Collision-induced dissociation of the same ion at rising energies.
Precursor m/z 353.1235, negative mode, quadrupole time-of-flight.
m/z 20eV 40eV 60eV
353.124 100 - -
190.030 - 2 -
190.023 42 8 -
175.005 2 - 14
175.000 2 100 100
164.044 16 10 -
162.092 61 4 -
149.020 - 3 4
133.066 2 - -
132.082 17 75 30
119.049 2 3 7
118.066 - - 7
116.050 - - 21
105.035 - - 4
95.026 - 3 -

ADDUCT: [M-H]-
FRAGMENTS: 190.023 C6H3F3N3O-; 164.044 C5H5F3N3-; 162.092 C10H12NO-; 132.082 C9H10N-; 116.050 C8H6N-
FORMULA: C16H17F3N4O2
SMILES: Cn1cc(NC(=O)N2CCOC(c3ccccc3)C2)c(C(F)(F)F)n1
